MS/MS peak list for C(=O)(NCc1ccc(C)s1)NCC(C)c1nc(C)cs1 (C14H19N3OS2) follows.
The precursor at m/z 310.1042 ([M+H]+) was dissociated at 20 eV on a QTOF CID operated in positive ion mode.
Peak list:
       MZ     int % Annotation
=============================
  183.059       100 C8H11N2OS+
  111.027        52    C6H7S+
  157.080        13 C7H13N2S+
  140.054         6  C7H10NS+
  200.086         4 C8H14N3OS+
  310.105         4 C14H20N3OS2+
Ion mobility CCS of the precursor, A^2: 170.1
